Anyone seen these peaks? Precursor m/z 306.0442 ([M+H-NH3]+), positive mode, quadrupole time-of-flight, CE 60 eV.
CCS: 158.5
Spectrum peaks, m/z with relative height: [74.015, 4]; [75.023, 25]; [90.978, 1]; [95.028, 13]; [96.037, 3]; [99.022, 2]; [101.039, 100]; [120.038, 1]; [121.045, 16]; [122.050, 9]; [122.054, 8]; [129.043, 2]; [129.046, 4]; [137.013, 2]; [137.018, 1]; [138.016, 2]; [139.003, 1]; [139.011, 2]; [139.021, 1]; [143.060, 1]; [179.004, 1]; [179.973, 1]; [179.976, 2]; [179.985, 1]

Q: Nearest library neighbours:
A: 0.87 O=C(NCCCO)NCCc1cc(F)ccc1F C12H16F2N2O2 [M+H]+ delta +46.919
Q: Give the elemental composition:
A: C14H12ClFN4O2
Q: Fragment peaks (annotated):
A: 121.045 C8H6F+, 101.039 C8H5+, 75.023 C6H3+
Q: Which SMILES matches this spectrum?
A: NC(=O)c1nccnc1C(=O)NCCc1ccc(F)cc1Cl
